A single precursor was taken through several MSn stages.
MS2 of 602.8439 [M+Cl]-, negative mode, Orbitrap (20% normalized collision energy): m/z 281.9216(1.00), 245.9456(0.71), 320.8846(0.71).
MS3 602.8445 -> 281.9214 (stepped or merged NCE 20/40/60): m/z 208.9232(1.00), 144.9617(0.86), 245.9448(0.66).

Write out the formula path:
C16H16Cl5N2O4S4- -(C8H10Cl3NO2S2)-> C8H6Cl2NO2S2-
MolecularFormula: C16H16Cl4N2O4S4
Identify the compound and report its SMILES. O=S(=O)(NCCSSCCNS(=O)(=O)c1cc(Cl)ccc1Cl)c1cc(Cl)ccc1Cl
What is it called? KC7f2
